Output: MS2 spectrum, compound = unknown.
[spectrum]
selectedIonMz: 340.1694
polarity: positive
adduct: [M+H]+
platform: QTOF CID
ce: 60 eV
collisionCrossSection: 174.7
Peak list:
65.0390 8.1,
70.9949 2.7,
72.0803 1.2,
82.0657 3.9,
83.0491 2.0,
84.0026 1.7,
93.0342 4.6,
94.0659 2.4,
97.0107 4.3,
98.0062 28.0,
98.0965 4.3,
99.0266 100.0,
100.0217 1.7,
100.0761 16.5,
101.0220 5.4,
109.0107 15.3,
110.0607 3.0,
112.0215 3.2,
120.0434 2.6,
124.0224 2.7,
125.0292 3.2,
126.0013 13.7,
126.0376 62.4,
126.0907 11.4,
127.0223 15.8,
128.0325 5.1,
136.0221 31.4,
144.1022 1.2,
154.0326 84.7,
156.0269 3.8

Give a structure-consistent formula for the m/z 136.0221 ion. C7H6NS+
Formula: C16H25N3O3S
Deduced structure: CC(C)c1ncsc1C(=O)N1CCOC(CN2CCOCC2)C1
